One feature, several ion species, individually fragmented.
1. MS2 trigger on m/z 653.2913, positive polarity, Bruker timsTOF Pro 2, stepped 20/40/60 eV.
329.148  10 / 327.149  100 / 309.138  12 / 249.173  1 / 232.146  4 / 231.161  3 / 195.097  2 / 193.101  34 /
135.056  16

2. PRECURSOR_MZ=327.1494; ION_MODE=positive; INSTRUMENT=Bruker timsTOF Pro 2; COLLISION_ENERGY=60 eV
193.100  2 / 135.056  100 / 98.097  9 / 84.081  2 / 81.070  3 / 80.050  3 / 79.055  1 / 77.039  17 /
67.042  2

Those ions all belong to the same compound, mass 326.1420 from 653.2913 as [2M+H]+; 326.1421 from 327.1494 as [M+H]+.
{"formula": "C14H22N4O3S", "fragments": "from the [2M+H]+ precursor, 327.149 C14H23N4O3S+; 232.146 C13H18N3O+; 231.161 C13H19N4+; 135.056 C7H7N2O+", "name": "N-[(1-{1H,4H,5H,6H-cyclopenta[c]pyrazole-3-carbonyl}piperidin-2-yl)methyl]methanesulfonamide", "smiles": "CS(=O)(=O)NCC1CCCCN1C(=O)c1n[nH]c2c1CCC2"}
